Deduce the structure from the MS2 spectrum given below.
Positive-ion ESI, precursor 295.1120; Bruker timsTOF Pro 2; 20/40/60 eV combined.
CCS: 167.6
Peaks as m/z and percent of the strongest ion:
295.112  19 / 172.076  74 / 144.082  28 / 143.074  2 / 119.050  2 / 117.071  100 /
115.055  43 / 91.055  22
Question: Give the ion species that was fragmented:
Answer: [M+H]+
Question: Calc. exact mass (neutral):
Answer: 294.1038
Question: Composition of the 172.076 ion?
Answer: C11H10NO+
Question: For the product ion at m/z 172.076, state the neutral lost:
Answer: C3H9NO2S
Question: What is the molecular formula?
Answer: C14H18N2O3S
Question: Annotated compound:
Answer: N-{[2-(4-methylphenyl)-1,3-oxazol-4-yl]methyl}propane-1-sulfonamide
Question: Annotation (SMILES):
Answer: CCCS(=O)(=O)NCc1coc(-c2ccc(C)cc2)n1
